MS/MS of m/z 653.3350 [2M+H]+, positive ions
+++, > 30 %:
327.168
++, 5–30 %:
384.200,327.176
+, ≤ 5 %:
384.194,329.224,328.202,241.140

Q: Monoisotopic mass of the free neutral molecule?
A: 326.1630
Q: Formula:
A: C19H22N2O3
Q: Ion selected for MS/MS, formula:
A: C38H45N4O6+
Q: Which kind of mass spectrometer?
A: Bruker timsTOF Pro 2
Q: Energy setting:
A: 20 eV
Q: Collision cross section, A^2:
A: 256.7
